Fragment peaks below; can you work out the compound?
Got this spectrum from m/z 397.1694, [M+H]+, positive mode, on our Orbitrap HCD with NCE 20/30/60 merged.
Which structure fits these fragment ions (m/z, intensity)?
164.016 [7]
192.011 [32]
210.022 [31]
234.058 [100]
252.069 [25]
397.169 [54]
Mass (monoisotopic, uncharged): 396.1620. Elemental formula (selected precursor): C21H25N4O2S+. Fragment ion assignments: 234.058 C12H12NO2S+, 192.011 C9H6NO2S+, 164.016 C8H6NOS+. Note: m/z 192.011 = C9H6NO2S+. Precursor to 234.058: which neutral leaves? C9H13N3. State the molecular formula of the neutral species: C21H24N4O2S. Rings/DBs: 12. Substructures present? amide; aniline nitrogen; pyridine; piperazine; thiophene. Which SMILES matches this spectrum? CCCn1ccc2sc(C)c(C(=O)N3CCN(c4ccccn4)CC3)c2c1=O. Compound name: 2-METHYL-5-PROPYL-3-[4-(PYRIDIN-2-YL)PIPERAZINE-1-CARBONYL]-4H,5H-THIENO[3,2-C]PYRIDIN-4-ONE.
